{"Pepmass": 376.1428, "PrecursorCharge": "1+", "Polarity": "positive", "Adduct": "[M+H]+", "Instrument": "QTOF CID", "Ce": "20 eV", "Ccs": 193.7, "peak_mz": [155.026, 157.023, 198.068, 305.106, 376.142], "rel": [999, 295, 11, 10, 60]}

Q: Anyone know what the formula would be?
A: C19H22ClN3O3
Q: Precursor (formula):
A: C19H23ClN3O3+
Q: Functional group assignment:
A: amide; methoxy; tertiary amine; benzene ring; aryl chloride
Q: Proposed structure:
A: COc1ccc(CN(C)CC(=O)Nc2ccc(NC(C)=O)cc2)cc1Cl
